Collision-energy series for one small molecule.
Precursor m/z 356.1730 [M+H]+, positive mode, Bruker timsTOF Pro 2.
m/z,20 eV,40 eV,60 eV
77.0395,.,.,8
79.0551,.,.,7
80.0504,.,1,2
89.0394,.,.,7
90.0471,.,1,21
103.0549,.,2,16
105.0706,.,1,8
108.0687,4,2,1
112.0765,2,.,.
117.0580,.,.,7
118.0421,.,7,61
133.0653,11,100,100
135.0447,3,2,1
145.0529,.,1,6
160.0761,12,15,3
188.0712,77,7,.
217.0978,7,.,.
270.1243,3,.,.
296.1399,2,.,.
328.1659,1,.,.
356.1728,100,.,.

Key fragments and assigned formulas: 188.0712 C11H10NO2+; 160.0761 C10H10NO+; 118.0421 C6H4N3+; 90.0471 C7H6+
Which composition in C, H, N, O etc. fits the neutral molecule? C18H21N5O3
Which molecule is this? 4-[(3S,4S)-4-methoxy-1-{[2-(4-methoxyphenyl)-1,3-oxazol-4-yl]methyl}pyrrolidin-3-yl]-1H-1,2,3-triazole
Compound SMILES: COc1ccc(-c2nc(CN3CC(OC)C(c4c[nH]nn4)C3)co2)cc1
